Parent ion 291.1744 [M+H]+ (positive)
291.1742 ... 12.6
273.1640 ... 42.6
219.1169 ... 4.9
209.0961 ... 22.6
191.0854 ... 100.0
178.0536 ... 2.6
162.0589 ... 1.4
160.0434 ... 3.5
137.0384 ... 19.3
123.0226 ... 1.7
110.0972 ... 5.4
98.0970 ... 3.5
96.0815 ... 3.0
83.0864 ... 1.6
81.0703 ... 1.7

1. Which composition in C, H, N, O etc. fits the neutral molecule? C13H26N2O3S
2. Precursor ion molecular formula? C13H27N2O3S+
3. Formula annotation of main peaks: 273.1640 C13H25N2O2S+; 219.1169 C9H19N2O2S+; 209.0961 C7H17N2O3S+; 191.0854 C7H15N2O2S+; 160.0434 C6H10NO2S+; 110.0972 C7H12N+; 98.0970 C6H12N+; 96.0815 C6H10N+
4. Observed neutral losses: H2O (water) to 273.1640
5. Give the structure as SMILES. O=S(=O)(N1CCCC(O)CC1)N(C)C1CCCCC1
6. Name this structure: N-cyclohexyl-4-hydroxy-N-methylazepane-1-sulfonamide
7. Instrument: Bruker timsTOF Pro 2
8. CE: 20 eV
9. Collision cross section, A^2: 164.5
